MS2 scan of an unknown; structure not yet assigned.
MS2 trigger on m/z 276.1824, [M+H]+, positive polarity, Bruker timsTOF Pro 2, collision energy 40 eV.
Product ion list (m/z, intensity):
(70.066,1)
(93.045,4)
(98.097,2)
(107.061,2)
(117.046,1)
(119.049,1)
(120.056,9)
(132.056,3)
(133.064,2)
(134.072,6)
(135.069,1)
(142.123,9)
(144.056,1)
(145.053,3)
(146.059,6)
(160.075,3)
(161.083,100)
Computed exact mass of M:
275.1746
Can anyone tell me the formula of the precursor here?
C14H22N5O+
What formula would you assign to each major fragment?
161.083 C8H9N4+; 142.123 C8H16NO+; 134.072 C7H8N3+; 120.056 C6H6N3+; 93.045 C5H5N2+
Suggest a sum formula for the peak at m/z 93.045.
C5H5N2+
Determine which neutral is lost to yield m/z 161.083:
C6H13NO
Composition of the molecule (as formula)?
C14H21N5O
How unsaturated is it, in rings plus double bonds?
7
Substructure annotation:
tertiary amine; nitrile; morpholine
Structural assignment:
CN(CCN1CCOC(C)(C)C1)c1nccnc1C#N
